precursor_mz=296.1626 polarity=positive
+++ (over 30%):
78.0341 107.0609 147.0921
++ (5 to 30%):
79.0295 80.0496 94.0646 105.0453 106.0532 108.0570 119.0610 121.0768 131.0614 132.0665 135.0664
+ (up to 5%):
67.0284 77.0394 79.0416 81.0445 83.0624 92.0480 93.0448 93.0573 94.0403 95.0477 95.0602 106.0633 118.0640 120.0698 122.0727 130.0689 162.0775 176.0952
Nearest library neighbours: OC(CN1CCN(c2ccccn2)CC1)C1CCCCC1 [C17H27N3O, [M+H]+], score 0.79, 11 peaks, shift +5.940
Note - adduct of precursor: [M+H]+
Proposed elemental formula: C15H17N7
Formula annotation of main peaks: 147.0921 C9H11N2+; 135.0664 C6H7N4+; 131.0614 C8H7N2+; 121.0768 C7H9N2+; 119.0610 C7H7N2+; 107.0609 C6H7N2+; 80.0496 C5H6N+; 78.0341 C5H4N+
What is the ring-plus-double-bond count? 11
Compound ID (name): 1-{3-methyl-[1,2,4]triazolo[4,3-b]pyridazin-6-yl}-4-(pyridin-2-yl)piperazine
SMILES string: Cc1nnc2ccc(N3CCN(c4ccccn4)CC3)nn12
Instrument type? Bruker timsTOF Pro 2
Collision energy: 60 eV
Collision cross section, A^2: 172.7
